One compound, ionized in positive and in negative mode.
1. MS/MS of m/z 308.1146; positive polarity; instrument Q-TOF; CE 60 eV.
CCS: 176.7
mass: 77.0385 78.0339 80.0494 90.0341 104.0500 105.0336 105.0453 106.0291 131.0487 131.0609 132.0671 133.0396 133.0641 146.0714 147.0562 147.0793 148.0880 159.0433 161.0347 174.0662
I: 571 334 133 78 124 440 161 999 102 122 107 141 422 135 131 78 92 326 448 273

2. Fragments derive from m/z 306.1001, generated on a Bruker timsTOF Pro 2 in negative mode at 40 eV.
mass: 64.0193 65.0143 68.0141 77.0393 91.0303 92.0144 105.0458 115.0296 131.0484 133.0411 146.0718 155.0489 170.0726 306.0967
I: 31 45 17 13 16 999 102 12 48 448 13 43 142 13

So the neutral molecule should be 307.1073 from 308.1146 as [M+H]+; 307.1074 from 306.1001 as [M-H]-.
Predicted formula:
C16H13N5O2
Major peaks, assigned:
from the [M-H]- precursor, 133.0411 C7H5N2O-; 105.0458 C6H5N2-; 65.0143 C3HN2-
Write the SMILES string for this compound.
O=C(Nc1ccc2cnn(C)c2c1)c1cc(-c2ccco2)[nH]n1
Proper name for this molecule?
5-(furan-2-yl)-N-(1-methyl-1H-indazol-6-yl)-1H-pyrazole-3-carboxamide
